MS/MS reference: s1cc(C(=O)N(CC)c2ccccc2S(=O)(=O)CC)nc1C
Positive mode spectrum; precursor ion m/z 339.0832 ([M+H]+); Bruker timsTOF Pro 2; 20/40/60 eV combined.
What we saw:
Mass	abundance	label
84.974	0.04
98.006	0.11	C4H4NS+
126.001	1.00	C5H4NOS+
127.998	0.05
228.072	0.03
246.083	0.03	C13H14N2OS+
339.084	0.12	C15H19N2O3S2+
